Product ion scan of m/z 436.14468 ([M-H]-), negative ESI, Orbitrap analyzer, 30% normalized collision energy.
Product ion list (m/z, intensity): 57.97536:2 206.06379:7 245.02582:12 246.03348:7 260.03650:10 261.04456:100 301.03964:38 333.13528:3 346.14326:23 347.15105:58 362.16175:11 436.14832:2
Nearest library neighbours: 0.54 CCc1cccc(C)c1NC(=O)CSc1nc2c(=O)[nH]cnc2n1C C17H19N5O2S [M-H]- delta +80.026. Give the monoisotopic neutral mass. 437.1522. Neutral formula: C22H23N5O3S. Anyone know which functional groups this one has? amide, methoxy, thioether, benzene ring, furan. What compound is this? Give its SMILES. COc1cccc2cc(-c3nnc(SCC(=O)Nc4ccccc4C(C)C)n3N)oc12.
